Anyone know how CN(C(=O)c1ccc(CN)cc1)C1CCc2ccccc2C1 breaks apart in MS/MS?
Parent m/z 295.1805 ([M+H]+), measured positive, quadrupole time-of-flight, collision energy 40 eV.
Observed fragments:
m/z  I %
91.055  55
105.034  4
106.066  2
115.055  3
116.062  9
120.081  11
129.070  10
131.086  100
134.060  17
148.076  10
165.103  7
CCS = 174.8
